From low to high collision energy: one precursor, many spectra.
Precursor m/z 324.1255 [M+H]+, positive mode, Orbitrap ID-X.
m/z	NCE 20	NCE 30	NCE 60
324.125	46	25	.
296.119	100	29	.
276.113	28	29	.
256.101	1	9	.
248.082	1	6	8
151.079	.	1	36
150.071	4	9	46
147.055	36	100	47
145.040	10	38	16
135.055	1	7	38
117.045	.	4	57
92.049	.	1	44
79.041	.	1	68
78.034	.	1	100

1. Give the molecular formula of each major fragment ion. 151.079 C9H10FN+, 150.071 C9H9FN+, 147.055 C8H7N2O+, 145.040 C8H5N2O+, 135.055 C7H7N2O+, 117.045 C7H5N2+, 78.034 C5H4N+
2. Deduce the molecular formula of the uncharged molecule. C17H14FN5O
3. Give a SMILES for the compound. n1cc(C(=O)N2CCCc3ccc(F)cc32)cc(-n2ccnn2)c1
4. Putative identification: 7-fluoro-1-[5-(1H-1,2,3-triazol-1-yl)pyridine-3-carbonyl]-1,2,3,4-tetrahydroquinoline
